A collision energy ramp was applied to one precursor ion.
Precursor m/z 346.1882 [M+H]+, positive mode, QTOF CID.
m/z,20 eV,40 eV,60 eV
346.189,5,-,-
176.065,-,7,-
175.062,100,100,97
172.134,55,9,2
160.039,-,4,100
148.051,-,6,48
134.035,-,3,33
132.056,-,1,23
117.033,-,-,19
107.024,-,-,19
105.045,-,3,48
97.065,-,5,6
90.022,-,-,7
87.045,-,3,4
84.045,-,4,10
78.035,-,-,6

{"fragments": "175.062 C8H7N4O+, 172.134 C9H18NO2+, 132.056 C7H6N3+", "formula": "C17H23N5O3", "smiles": "Cc1cc2nccc(NC(=O)N3CC(C)OC4(CCOCC4)C3)n2n1"}
